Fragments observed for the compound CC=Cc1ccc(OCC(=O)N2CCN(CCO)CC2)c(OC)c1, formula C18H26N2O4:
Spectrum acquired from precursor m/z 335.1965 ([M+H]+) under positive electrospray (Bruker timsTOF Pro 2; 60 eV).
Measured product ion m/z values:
77.039 423 C6H5+
91.055 663 C7H7+
99.092 491 C5H11N2+
103.055 596 C8H7+
104.063 999 C8H8+
107.050 487 C7H7O+
115.054 467 C9H7+
121.066 464 C8H9O+
131.050 749 C9H7O+
149.060 499 C9H9O2+
161.060 393 C10H9O2+
162.068 764 C10H10O2+
